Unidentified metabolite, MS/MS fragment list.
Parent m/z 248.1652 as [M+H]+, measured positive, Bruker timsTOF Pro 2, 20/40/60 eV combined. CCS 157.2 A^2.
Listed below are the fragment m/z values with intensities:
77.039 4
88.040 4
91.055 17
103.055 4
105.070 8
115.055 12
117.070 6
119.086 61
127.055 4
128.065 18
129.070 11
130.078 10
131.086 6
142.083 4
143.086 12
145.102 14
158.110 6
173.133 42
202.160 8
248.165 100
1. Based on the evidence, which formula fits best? C15H21NO2
2. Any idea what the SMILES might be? Cc1cccc(C2CCCCN2CC(=O)O)c1C
3. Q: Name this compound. 2-[2-(2,3-dimethylphenyl)piperidin-1-yl]acetic acid
